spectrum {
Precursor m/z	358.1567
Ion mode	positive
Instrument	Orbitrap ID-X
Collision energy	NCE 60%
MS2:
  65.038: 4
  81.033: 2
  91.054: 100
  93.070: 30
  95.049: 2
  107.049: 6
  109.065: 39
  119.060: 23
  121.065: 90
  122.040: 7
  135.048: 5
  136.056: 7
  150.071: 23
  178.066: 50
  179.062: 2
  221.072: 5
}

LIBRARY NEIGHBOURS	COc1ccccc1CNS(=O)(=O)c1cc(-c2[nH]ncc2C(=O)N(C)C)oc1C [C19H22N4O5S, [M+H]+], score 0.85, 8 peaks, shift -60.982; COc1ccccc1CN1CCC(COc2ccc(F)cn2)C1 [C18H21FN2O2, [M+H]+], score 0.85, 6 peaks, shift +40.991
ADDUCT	[M+H]+
NEUTRAL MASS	357.1489
CANDIDATE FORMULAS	C14H23F4N3OS (-1.0 ppm), C19H20FN3O3 (+1.6 ppm), C7H20F5N9S (+3.3 ppm), C14H21ClFN7O (+3.9 ppm); 35 CHNOPSFCl formulas within 5 ppm
FORMULA	C19H20FN3O3
PRECURSOR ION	C19H21FN3O3+
SMILES	COc1ccccc1CNC(=O)NC1CC(=O)N(c2cccc(F)c2)C1
